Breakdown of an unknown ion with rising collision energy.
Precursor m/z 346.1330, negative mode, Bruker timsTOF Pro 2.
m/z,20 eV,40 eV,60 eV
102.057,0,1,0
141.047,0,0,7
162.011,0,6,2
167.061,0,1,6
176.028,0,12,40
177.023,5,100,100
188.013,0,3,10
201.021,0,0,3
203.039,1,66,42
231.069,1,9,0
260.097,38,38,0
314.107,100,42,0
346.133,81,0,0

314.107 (C17H17ClN3O-) rules the low-energy spectrum, and 177.023 (C9H6ClN2-) rules the high-energy one.
Adduct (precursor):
[M-H]-
For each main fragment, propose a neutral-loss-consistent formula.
314.107 C17H17ClN3O-; 260.097 C14H15ClN3-; 203.039 C11H8ClN2-; 177.023 C9H6ClN2-; 176.028 C10H7ClN-
Which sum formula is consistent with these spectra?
C18H22ClN3O2
Enter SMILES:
COCCC(=O)N1CCC(Nc2ccnc3cc(Cl)ccc23)CC1
